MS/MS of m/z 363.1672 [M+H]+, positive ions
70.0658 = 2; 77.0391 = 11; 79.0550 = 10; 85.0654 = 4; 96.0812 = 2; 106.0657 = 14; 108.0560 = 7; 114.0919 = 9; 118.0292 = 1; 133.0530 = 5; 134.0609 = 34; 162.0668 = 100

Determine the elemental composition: C17H22N4O5. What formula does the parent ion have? C17H23N4O5+. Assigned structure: Cc1[nH]c2ccnn2c(=O)c1CC(=O)N(CCC(=O)O)CC1CCCO1. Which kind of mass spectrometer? Bruker timsTOF Pro 2. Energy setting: 60 eV. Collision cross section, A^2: 180.8.
